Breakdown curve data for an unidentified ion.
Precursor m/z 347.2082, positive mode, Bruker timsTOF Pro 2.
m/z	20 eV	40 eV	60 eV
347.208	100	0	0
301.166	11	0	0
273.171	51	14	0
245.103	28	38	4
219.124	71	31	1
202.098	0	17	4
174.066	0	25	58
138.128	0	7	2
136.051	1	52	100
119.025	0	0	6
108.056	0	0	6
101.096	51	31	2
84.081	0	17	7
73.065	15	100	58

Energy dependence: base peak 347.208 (C18H27N4O3+) at low CE -> 136.051 (C6H6N3O+) at high CE.
1. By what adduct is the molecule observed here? [M+H]+
2. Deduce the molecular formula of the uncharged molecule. C18H26N4O3
3. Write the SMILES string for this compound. c1ccnc2c1[nH]c(=O)n2C1CCN(C(=O)C(OCC)C(C)C)CC1
